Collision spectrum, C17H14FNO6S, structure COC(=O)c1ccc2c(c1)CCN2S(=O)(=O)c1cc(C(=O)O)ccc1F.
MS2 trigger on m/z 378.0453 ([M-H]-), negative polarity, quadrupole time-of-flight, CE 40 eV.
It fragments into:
94.022 13
117.059 2
157.985 8
161.048 13
176.071 100
250.087 4
